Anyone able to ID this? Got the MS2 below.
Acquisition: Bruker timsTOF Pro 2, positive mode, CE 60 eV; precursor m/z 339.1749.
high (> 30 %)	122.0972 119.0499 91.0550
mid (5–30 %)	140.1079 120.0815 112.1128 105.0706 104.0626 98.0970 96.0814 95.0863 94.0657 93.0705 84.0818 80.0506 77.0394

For [M+H]+ the neutral molecule weighs 339.1749 - 1.0073 = 338.1676.
Mass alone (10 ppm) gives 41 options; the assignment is C17H26N2O3S, error +3.6 ppm, RDBE 6.
Breaking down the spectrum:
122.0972 C8H12N+, loss of C9H15NO3S
120.0815 C8H10N+, loss of C9H17NO3S
119.0499 C8H7O+, loss of C9H20N2O2S
93.0705 C7H9+, loss of C10H18N2O3S
91.0550 C7H7+, loss of C10H20N2O3S; benzyl/tropylium
Fragmentation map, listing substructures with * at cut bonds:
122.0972 *Cc1ccccc1CN*
120.0815 *Cc1ccccc1CN*
The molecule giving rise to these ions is CS(=O)(=O)Cc1ccccc1CNC(=O)CCC1CCNCC1 (C17H26N2O3S).
